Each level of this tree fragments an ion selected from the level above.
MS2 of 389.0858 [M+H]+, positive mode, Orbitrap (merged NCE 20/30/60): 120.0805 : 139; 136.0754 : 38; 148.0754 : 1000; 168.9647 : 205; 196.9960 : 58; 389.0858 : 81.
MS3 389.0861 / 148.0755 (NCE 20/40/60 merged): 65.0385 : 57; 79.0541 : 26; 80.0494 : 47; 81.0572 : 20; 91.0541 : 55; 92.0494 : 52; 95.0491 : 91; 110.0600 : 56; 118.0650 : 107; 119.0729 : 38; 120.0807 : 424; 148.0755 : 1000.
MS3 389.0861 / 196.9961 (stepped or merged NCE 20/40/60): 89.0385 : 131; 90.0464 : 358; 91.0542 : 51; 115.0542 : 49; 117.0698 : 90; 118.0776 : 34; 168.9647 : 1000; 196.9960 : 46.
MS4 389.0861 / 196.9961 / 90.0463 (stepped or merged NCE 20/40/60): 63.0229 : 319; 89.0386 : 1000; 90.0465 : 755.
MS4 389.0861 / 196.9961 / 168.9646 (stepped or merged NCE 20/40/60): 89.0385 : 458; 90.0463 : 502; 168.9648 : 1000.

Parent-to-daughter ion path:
C19H22BrN2O2+, minus C10H12BrNO gives C9H10NO+
C19H22BrN2O2+, minus C10H12N2O2 gives C9H10Br+, minus C2H4 gives C7H6Br+
Formula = C19H21BrN2O2
Smiles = CC(C)(C(=O)NCc1cc2c([nH]c1=O)CCC2)c1ccccc1Br
